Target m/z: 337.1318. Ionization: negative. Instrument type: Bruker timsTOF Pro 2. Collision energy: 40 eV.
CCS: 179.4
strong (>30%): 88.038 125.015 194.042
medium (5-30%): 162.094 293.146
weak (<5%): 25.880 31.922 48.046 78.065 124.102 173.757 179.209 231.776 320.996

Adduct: [M-H]-
Neutral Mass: 338.1397
Formula: C17H23ClN2O3
Fragments: 162.094 C10H12NO-
Rdbe: 7
Smiles: Cc1cc(C(=O)N2CCCC(N(C)CC(=O)O)CC2)ccc1Cl
